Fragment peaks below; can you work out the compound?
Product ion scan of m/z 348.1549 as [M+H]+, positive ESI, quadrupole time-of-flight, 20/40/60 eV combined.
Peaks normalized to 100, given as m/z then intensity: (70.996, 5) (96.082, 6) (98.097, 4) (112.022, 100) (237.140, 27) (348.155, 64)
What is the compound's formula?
C18H22FN3OS
Deduced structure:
Cc1ncc(CN2CCC(NC(=O)c3ccccc3F)C(C)C2)s1
